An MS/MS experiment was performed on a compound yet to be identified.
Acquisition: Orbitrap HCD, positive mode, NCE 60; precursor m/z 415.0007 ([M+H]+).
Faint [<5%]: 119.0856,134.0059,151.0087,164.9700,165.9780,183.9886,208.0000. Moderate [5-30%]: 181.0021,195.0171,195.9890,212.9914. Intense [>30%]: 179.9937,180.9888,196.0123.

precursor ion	C16H16ClN2O3S3+
fragments	196.0123 C8H8N2S2+, 180.9888 C7H5N2S2+, 179.9937 C8H6NS2+
formula	C16H15ClN2O3S3
smiles	CSc1nc2ccc(S(=O)(=O)NCCOc3ccc(Cl)cc3)cc2s1
